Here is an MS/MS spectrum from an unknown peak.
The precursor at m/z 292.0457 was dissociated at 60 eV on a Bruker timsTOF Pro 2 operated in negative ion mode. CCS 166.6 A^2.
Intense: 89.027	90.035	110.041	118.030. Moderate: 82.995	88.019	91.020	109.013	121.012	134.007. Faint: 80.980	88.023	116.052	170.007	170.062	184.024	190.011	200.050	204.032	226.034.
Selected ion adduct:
[M-H]-
Give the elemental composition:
C14H12FNO3S
Structure, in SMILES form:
CC(C(=O)Nc1cc(C(=O)O)ccc1F)c1ccsc1
